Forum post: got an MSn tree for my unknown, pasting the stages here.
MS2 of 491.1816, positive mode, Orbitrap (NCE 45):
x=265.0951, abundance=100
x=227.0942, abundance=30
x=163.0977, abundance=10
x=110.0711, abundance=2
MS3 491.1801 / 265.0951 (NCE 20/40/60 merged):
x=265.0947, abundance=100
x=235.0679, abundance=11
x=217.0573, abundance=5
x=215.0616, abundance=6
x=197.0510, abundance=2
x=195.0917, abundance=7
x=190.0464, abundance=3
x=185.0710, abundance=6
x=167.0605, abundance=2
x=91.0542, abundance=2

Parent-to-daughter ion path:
C23H23F4N6O2+, minus C9H11FN4O2 gives C14H12F3N2+
Precursor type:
[M+H]+
Which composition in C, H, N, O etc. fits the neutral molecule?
C23H22F4N6O2
Compound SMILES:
Cc1cc(C(C)Nc2nccc(N3C(=O)OCC3C(C)F)n2)ncc1-c1ccnc(C(F)(F)F)c1
